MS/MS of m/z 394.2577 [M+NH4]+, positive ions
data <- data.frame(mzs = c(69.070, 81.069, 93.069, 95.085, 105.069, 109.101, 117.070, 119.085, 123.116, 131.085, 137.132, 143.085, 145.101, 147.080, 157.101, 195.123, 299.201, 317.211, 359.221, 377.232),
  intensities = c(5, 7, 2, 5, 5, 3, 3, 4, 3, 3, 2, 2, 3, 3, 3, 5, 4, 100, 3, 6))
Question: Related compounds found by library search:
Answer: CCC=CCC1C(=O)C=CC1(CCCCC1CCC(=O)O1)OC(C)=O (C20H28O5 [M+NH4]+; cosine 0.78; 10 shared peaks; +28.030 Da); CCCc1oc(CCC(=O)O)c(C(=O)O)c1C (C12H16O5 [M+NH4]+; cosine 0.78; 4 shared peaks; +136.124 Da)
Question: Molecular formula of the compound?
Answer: C22H32O5
Question: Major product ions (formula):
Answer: 377.232 C22H33O5+; 317.211 C20H29O3+; 299.201 C20H27O2+; 119.085 C9H11+; 105.069 C8H9+; 95.085 C7H11+; 81.069 C6H9+; 69.070 C5H9+
Question: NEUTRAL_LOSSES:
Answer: H3N (ammonia from the adduct) to 377.232
Question: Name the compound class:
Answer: Diterpenoids
Question: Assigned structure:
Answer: C(C)(=O)OCC(=CC(=O)O)CCC1C(C=O)=CCC2C(C)(C)CCCC12C
Question: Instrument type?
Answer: Orbitrap ID-X
Question: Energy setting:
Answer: NCE 15/20/60 merged
